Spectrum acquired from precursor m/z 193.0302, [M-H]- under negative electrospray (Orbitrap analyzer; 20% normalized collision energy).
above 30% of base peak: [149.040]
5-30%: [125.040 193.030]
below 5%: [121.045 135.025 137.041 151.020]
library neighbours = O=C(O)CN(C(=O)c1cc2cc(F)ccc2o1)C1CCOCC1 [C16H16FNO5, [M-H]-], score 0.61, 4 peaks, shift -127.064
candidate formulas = C5H8ClFN4O (+2.1 ppm), C10H7FO3 (-2.3 ppm), C13H6O2 (+3.6 ppm); 6 CHNOPSFCl formulas within 5 ppm
formula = C10H7FO3
fragments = 149.040 C9H6FO-
smiles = O=C(O)Cc1coc2cc(F)ccc12
